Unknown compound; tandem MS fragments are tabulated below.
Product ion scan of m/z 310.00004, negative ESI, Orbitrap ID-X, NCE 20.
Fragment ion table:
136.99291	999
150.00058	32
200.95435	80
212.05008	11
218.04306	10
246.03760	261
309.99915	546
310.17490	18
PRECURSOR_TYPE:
[M-H]-
Formula, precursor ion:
C13H9FNO3S2-
Observed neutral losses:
O2S (sulfur dioxide) to 246.03760
Composition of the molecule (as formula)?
C13H10FNO3S2
What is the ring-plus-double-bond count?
9
Groups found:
ketone; sulfonamide; benzene ring; thiophene; aryl fluoride
Tentative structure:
O=C1CS(=O)(=O)N(Cc2cccc(F)c2)c2ccsc21
